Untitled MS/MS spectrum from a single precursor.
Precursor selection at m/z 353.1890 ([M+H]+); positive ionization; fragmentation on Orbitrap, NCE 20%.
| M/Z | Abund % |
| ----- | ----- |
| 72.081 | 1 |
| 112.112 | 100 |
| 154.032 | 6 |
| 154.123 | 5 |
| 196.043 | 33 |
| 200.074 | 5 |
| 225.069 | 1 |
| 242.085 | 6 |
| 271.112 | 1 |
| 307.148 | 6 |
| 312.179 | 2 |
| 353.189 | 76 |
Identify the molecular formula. C18H28N2O3S. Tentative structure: CCOC(=O)c1cc(CC)sc1NC(=O)CCNC1CCCCC1.
